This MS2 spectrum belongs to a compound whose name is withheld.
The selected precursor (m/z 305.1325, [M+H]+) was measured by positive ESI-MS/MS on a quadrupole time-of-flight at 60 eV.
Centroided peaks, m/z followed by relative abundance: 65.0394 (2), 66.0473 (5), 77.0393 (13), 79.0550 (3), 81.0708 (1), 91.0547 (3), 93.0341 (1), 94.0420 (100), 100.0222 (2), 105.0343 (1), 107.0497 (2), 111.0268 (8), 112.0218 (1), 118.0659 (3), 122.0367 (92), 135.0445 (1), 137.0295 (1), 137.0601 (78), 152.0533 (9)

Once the [M+H]+ adduct is accounted for, M = 305.1325 - 1.0073 = 304.1252 Da.
Candidates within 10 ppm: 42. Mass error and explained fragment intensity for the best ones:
C9H20N8S2 0.0 ppm, 100%
C16H20N2O2S +2.2 ppm, 100%
C11H21ClN6S +5.0 ppm, 100%
Fragments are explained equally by C16H20N2O2S and C9H20N8S2; identified formula C16H20N2O2S (+2.2 ppm, RDBE 8).
Annotated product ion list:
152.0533 C8H10NS+, loss of C8H11NO2
137.0601 C8H9O2+, loss of C8H12N2S
122.0367 C7H6O2+, loss of C9H15N2S
111.0268 C6H7S+, loss of C10H14N2O2
94.0420 C6H6O+, loss of C10H15N2OS
91.0547 C7H7+, loss of C9H14N2O2S; benzyl/tropylium
79.0550 C6H7+, loss of C10H14N2O2S
77.0393 C6H5+, loss of C10H16N2O2S; phenyl
66.0473 C5H6+, loss of C11H15N2O2S
Structural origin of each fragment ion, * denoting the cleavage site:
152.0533 *CCCC(*)c1csc(C)n1
137.0601 *Cc1ccc(O)c(OC)c1
122.0367 *c1ccc(O)c(OC)c1
94.0420 *c1ccc(O)c(*)c1
The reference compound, COc1cc(CN2CCCC2c2csc(C)n2)ccc1O, has the formula C16H20N2O2S.
